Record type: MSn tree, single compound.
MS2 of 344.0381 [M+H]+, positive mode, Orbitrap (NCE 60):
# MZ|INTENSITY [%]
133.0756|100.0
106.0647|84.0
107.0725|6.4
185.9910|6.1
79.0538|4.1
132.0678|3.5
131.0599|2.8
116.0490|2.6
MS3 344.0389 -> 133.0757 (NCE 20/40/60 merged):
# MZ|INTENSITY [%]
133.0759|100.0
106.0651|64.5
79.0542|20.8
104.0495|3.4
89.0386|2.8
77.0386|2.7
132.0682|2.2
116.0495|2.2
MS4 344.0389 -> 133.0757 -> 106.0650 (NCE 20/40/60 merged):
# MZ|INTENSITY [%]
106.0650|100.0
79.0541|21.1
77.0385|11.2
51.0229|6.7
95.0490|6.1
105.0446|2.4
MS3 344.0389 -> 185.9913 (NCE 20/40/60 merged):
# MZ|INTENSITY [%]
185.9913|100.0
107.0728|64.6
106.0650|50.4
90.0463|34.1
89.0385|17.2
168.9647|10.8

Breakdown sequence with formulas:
C16H15BrN3O+ -(C8H6BrNO)-> C8H9N2+ -(CHN)-> C7H8N+
C16H15BrN3O+ -(C9H6N2O)-> C7H9BrN+
Formula	C16H14BrN3O
Smiles	Cc1cc(Br)ccc1NC(=O)Nc1c[nH]c2ccccc12
